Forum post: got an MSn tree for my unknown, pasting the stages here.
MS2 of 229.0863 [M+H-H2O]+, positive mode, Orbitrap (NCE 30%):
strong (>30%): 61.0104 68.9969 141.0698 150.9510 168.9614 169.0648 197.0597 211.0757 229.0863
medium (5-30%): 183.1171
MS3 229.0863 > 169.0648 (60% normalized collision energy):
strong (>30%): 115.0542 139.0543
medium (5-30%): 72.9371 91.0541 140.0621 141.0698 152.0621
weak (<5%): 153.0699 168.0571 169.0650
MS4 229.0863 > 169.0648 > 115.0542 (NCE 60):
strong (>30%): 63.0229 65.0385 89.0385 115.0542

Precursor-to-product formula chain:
C14H13O3+ -(C2H4O2)-> C12H9O+ -(C3H2O)-> C9H7+
FORMULA: C14H14O4
SMILES: COC1=CC(=O)OC(C=Cc2ccccc2)C1O
